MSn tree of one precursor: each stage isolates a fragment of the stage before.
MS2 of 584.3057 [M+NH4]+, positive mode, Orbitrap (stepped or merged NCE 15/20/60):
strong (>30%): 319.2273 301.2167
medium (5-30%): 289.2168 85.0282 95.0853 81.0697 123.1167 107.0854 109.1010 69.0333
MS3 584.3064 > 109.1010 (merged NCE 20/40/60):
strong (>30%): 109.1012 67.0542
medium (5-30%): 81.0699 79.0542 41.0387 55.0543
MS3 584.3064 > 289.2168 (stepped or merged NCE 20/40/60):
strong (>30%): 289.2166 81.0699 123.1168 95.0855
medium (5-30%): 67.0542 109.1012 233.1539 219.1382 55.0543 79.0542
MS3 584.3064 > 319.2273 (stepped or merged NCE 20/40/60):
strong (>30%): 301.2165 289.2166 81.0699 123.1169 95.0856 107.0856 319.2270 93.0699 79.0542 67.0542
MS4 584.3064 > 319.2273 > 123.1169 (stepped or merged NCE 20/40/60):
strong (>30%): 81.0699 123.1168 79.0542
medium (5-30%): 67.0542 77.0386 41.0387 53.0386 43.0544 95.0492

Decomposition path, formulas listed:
C29H46NO11+ -(C21H33NO11)-> C8H13+
C29H46NO11+ -(C10H17NO9)-> C19H29O2+
C29H46NO11+ -(C9H15NO8)-> C20H31O3+ -(C11H16O3)-> C9H15+
1. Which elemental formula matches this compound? C29H42O11
2. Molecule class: Prenol lipids / Terpene glycosides
3. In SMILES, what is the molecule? C=C1CCC2C(C)(COC3OC(COC(=O)CC(=O)O)C(O)C(O)C3O)CCCC2(C)C1CCC1=CCOC1=O
